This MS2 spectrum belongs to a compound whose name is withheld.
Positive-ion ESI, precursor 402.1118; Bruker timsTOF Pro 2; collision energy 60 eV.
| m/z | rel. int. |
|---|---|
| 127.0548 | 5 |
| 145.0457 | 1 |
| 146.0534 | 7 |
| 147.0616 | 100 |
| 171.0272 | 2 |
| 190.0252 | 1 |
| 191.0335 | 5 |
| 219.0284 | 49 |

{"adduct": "[M+H]+", "formula": "C20H20FN3OS2", "smiles": "Cc1cnc(N2CCN(C(=O)c3cc(C)c(-c4ccc(F)cc4)s3)CC2)s1"}
